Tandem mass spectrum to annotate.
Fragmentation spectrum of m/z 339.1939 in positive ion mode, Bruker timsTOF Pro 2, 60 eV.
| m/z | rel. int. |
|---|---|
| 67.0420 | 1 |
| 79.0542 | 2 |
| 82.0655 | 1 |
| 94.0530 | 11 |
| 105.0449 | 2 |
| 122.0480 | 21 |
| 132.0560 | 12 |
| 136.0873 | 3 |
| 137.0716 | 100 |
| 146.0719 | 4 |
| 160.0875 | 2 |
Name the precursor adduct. [M+H]+. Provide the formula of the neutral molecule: C18H22N6O. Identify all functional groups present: amide, aniline nitrogen, nitrile, pyridine, pyrazole. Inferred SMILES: CC(C)c1cc(C(=O)N2CCCN(c3ncccc3C#N)CC2)n[nH]1. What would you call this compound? 2-{4-[5-(propan-2-yl)-1H-pyrazole-3-carbonyl]-1,4-diazepan-1-yl}pyridine-3-carbonitrile.
